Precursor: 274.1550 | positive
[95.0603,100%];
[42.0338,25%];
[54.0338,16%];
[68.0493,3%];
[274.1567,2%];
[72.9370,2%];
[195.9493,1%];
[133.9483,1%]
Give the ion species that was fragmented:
[M+H]+
Composition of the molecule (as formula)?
C15H19N3O2
Which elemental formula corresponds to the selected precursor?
C15H20N3O2+
Exercise: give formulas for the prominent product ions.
95.0603 C5H7N2+; 54.0338 C3H4N+; 42.0338 C2H4N+
What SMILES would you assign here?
Cc1ccccc1C(C(=O)O)N(C)Cc1cnn(C)c1
MS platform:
Orbitrap ID-X, MSn scans merged into one pseudo-MS2
Which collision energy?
stepped or merged NCE 15/20/40/60
